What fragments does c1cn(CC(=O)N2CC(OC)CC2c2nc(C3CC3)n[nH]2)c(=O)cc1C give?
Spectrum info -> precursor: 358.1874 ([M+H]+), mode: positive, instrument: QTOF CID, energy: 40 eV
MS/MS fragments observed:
strong (>30%): 94.0656 122.0609 150.0559 209.1409
medium (5-30%): 92.0502 100.0764 110.0720 136.0877 160.0880 177.1145
Collision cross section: 182.8
